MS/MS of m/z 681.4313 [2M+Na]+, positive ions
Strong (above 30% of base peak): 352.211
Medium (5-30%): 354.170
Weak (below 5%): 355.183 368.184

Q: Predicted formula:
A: C18H27N5O
Q: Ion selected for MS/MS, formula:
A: C36H54N10NaO2+
Q: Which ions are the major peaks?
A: 352.211 C18H27N5NaO+
Q: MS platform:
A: Bruker timsTOF Pro 2
Q: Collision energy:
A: 20 eV
